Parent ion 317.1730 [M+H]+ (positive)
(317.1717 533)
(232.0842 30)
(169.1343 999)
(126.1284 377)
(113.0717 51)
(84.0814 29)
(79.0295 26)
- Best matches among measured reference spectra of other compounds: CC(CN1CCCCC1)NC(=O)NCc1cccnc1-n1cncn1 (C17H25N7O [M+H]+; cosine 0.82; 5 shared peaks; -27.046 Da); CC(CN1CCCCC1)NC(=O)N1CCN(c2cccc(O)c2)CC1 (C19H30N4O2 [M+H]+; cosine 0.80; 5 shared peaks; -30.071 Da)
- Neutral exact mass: 316.1648
- Possible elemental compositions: C13H25N4O3P (-2.2 ppm), C15H20N6O2 (+3.0 ppm), C16H25FO5 (-9.1 ppm), C15H22F6 (+10.0 ppm); 34 CHNOPSFCl formulas within 10 ppm
- Which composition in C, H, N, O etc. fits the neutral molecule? C15H20N6O2
- Fragment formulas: 232.0842 C10H10N5O2+, 169.1343 C9H17N2O+, 126.1284 C8H16N+, 113.0717 C5H9N2O+
- Functional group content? amide; tertiary amine; piperidine
- Structure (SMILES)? CC(CN1CCCCC1)NC(=O)c1nc(-c2cnccn2)no1
- Instrument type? Bruker timsTOF Pro 2
- Energy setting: 20/40/60 eV combined
